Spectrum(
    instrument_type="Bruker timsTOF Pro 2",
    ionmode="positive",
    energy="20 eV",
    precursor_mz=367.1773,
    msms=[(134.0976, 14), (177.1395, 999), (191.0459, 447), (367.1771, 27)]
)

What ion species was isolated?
[M+H]+
What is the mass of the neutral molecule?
366.1692
Elemental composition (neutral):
C20H22N4O3
Key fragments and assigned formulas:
191.0459 C9H7N2O3+; 177.1395 C11H17N2+
Hydrogen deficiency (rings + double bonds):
12
2D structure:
Cc1ccccc1N1CCN(C(=O)Nc2cc(-c3ccoc3C)on2)CC1
